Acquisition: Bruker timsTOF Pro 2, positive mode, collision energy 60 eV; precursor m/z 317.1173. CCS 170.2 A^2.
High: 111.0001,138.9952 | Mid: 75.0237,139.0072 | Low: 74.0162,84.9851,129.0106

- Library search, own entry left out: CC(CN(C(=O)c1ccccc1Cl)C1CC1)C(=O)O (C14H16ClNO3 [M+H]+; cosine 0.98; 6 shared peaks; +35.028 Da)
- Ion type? [M+H]+
- What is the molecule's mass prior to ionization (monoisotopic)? 316.1091
- Elemental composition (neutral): C16H17ClN4O
- Precursor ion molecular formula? C16H18ClN4O+
- Structure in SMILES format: O=C(c1ccc(Cl)cc1)N1CCCN(c2cnccn2)CC1
